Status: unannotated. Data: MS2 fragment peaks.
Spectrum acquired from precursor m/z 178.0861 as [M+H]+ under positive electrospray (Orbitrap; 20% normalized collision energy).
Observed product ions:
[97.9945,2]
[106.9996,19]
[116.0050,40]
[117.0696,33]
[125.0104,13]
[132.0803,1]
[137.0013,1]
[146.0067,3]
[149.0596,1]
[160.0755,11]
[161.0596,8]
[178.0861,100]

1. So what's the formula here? C10H11NO2
2. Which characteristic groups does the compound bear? carboxylic acid, secondary amine, benzene ring
3. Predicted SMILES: O=C(O)c1cccc2c1CCNC2
4. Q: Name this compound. 1,2,3,4-tetrahydroisoquinoline-5-carboxylic acid
